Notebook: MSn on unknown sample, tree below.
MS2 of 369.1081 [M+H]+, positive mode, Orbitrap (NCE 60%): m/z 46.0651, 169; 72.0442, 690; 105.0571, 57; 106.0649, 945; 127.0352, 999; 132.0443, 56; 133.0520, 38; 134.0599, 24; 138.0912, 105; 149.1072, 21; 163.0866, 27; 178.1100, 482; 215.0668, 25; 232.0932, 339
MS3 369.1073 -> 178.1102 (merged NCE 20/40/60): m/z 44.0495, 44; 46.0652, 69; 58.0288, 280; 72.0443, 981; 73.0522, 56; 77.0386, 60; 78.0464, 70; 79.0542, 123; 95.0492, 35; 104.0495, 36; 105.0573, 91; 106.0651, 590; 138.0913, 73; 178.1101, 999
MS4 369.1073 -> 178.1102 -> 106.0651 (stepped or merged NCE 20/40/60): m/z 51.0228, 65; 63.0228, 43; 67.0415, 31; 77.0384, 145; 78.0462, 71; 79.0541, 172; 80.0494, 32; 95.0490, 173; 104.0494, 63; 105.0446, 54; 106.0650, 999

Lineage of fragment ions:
C17H19F2N2O3S+ -(C7H5F2O2S)-> C10H14N2O+ -(C3H6NO)-> C7H8N+
Q: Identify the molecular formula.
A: C17H18F2N2O3S
Q: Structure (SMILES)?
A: CN(C)C(=O)Cc1ccc(NS(=O)(=O)Cc2cc(F)cc(F)c2)cc1
